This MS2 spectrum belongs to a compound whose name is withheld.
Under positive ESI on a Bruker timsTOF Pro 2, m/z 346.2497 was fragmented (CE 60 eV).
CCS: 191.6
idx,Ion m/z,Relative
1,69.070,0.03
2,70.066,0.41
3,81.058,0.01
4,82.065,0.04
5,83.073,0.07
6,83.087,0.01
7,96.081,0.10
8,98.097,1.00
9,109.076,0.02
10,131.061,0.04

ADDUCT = [M+H]+
FORMULA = C20H31N3O2
GROUPS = amide, tertiary amine, aniline nitrogen, benzene ring, piperidine
SMILES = CN1CCC(Nc2ccccc2NC(=O)COC2CCCCC2)CC1
